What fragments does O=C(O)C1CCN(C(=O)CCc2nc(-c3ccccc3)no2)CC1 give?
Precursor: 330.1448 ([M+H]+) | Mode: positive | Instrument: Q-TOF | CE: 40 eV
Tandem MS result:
84.081=17  110.061=19  112.076=27  119.061=12  128.071=35  130.065=9  130.087=18  156.066=27  166.087=11  173.071=22  184.098=100  212.092=94
